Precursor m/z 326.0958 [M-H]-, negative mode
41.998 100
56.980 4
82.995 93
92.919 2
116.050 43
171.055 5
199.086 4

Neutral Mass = 327.1041
Candidate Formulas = C17H17N3O2S (-3.3 ppm), C14H19Cl2N5 (+4.1 ppm), C17H14F5N (-4.8 ppm); 30 CHNOPSFCl formulas within 5 ppm
Formula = C17H17N3O2S
Fragments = 199.086 C12H11N2O-, 171.055 C10H7N2O-, 116.050 C8H6N-, 82.995 C4H3S-, 41.998 CNO-
Diagnostic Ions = 41.998 = cyanate
Class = Organoheterocyclic compounds > Indoles and derivatives > Indolecarboxylic acids and derivatives
Smiles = O=C(NCCCNC(=O)c1cccs1)c1cc2ccccc2[nH]1
Instrument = Orbitrap ID-X
Collision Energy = NCE 60
